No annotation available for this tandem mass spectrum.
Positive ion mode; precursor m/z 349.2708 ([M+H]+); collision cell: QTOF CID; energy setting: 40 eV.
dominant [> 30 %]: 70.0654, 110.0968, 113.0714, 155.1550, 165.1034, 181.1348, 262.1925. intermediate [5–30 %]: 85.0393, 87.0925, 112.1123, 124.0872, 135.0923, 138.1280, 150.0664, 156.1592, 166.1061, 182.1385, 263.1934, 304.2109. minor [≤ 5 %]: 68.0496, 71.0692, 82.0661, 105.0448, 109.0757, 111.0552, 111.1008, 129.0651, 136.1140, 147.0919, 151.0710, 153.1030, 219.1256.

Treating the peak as [M+H]+ leaves a neutral of 349.2708 - 1.0073 = 348.2635 Da.
Filtering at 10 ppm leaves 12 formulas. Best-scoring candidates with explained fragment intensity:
C18H32N6O -0.7 ppm, 91%
C15H33FN6O2 -4.0 ppm, 76%
C18H37FN2OS +7.1 ppm, 51%
The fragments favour C18H32N6O (-0.7 ppm; RDBE 6).
So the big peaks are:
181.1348 C10H17N2O+, loss of C8H16N4
165.1034 C9H13N2O+, loss of C9H20N4
155.1550 C9H19N2+, loss of C9H14N4O
138.1280 C9H16N+, loss of C9H17N5O
124.0872 C6H10N3+, loss of C12H23N3O
113.0714 C5H9N2O+, loss of C13H24N4
112.1123 C7H14N+, loss of C11H19N5O
110.0968 C7H12N+, loss of C11H21N5O
70.0654 C4H8N+, loss of C14H25N5O; pyrrolinium (proline/pyrrolidine immonium)
Fragments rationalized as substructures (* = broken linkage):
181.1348 *C(=O)NC1CCN(C2CCCC2)C1
155.1550 *NC1CCN(C2CCCC2)C1
138.1280 *C1CCN(C2CCCC2)C1
With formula C18H32N6O, the structure that explains the spectrum is CN(C)C(CNC(=O)NC1CCN(C2CCCC2)C1)c1cnn(C)c1.
